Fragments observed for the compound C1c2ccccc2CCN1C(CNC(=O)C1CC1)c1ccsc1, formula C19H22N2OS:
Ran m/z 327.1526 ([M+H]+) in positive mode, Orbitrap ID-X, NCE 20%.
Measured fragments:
| m/z | rel. int. |
|---|---|
| 194.0633 | 100 |
| 126.0370 | 17 |
| 327.1527 | 11 |
| 69.0333 | 5 |
| 134.0963 | 4 |
